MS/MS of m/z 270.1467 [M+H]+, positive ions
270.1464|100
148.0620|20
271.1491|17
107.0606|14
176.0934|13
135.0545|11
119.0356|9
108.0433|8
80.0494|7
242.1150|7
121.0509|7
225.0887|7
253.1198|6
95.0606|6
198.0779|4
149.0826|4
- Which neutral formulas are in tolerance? C13H15N7 (+2.0 ppm), C9H23N3O4S (-5.6 ppm), C12H19N3O4 (+6.9 ppm), C17H19NO2 (-8.0 ppm), C8H21FN5O2P (-8.4 ppm); 17 CHNOPSFCl formulas within 10 ppm
- What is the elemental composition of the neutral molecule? C13H15N7
- Major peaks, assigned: 176.0934 C8H10N5+; 148.0620 C6H6N5+; 107.0606 C6H7N2+
- Which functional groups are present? imidazole; pyrimidine
- What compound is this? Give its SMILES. c1nc(CNc2ncnc3c2ncn3CC)ncc1C
- Which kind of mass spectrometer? Bruker timsTOF Pro 2
- Collision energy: 20/40/60 eV combined
- Collision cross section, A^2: 160.3
